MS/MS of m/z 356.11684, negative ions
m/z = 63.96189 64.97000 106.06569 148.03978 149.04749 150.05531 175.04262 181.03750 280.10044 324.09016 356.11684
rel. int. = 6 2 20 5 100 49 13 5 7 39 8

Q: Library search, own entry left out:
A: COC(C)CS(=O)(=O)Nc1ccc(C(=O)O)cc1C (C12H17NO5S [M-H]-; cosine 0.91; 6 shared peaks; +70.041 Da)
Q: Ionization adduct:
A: [M-H]-
Q: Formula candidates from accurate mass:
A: C11H24ClN5O4S (+1.0 ppm), C16H23NO6S (-1.4 ppm), C11H17FN9O2P (+4.0 ppm), C9H20F5N5O2S (-4.7 ppm), C12H25ClFN5S2 (+4.8 ppm); 34 CHNOPSFCl formulas within 5 ppm
Q: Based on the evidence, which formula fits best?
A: C16H23NO6S
Q: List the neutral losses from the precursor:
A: CH4O (methanol) to 324.09016
Q: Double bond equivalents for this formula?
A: 6
Q: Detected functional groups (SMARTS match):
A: carboxylic acid; methoxy; aniline nitrogen; sulfonamide; benzene ring
Q: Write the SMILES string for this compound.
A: C1COCCC1C(CS(=O)(=O)Nc1ccc(C(=O)O)cc1C)OC
Q: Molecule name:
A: 4-[2-methoxy-2-(oxan-4-yl)ethanesulfonamido]-3-methylbenzoic acid
Q: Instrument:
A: Orbitrap ID-X
Q: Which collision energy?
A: 45% (normalized)
